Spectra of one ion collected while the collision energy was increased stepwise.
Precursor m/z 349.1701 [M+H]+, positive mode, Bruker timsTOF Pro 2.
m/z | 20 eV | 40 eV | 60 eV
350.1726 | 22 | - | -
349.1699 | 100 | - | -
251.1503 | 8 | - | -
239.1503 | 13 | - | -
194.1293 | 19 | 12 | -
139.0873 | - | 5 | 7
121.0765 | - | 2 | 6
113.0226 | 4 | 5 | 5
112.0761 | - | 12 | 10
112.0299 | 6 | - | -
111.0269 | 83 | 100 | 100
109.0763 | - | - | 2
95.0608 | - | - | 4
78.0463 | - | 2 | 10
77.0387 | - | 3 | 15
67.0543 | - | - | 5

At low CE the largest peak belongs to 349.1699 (C17H25N4O2S+); by high CE, 111.0269 (C6H7S+) is largest.
Fragments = 239.1503 C11H19N4O2+, 194.1293 C10H16N3O+, 112.0761 C6H10NO+, 111.0269 C6H7S+
Formula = C17H24N4O2S
Smiles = C(NC(=O)CN1CCOC(Cn2cc(C)cn2)C1)c1ccc(C)s1
Name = 2-{2-[(4-methyl-1H-pyrazol-1-yl)methyl]morpholin-4-yl}-N-[(5-methylthiophen-2-yl)methyl]acetamide
